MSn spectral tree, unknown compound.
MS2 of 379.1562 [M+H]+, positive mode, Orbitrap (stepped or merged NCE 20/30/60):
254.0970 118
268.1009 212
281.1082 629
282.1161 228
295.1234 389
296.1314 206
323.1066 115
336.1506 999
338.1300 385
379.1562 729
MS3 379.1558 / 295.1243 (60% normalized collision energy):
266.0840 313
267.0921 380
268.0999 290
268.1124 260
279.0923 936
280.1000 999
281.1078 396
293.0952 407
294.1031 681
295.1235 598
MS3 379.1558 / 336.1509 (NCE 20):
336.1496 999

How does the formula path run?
C24H19N4O+, minus C3H4N2O gives C21H15N2+
C24H19N4O+, minus CHNO gives C23H18N3+
Predicted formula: C24H18N4O. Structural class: Carbazoles. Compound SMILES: Cn1c2ccccc2c2c3c(c4c5ccccc5n(CCC#N)c4c21)CNC3=O.
